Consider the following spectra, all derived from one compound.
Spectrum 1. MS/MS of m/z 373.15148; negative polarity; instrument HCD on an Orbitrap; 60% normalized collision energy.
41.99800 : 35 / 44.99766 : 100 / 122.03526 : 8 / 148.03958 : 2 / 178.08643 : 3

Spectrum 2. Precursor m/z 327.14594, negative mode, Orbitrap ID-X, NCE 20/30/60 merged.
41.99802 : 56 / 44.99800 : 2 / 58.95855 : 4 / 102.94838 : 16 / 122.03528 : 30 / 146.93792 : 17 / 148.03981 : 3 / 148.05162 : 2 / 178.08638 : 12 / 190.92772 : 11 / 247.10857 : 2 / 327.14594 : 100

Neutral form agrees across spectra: 328.1533 from 373.15148 as [M+HCOO]-, 328.1532 from 327.14594 as [M-H]-.
Formula: C17H20N4O3
Fragments: from the [M-H]- precursor, 178.08638 C10H12NO2-, 122.03528 C5H4N3O-, 41.99802 CNO-
Smiles: CC(C)Oc1ccc(C(=O)NCCNC(=O)c2cnccn2)cc1
